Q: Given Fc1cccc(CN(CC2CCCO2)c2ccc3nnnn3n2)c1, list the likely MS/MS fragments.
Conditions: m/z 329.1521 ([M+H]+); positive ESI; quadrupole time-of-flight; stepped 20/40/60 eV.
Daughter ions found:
m/z 109.046 (100) 329.153 (98) 273.140 (25) 164.095 (10) 83.030 (8) 135.057 (5) 149.058 (4) 84.081 (4) 162.072 (3) 189.083 (2).
